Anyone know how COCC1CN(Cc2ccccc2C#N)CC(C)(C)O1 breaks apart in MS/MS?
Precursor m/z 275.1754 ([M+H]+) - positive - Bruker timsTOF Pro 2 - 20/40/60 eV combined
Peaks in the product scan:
small peaks, up to 5%: [187.1241 [C12H15N2+]; 199.1237 [C13H15N2+]]
mid-size peaks, 5 to 30%: [84.0818 [C5H10N+]; 89.0394 [C7H5+]; 145.0769 [C9H9N2+]; 159.1261 [C8H17NO2+]; 171.0929 [C11H11N2+]; 201.1394 [C13H17N2+]; 203.1192 [C12H15N2O+]]
big peaks, over 30%: [116.0504 [C8H6N+]; 275.1766 [C16H23N2O2+]]
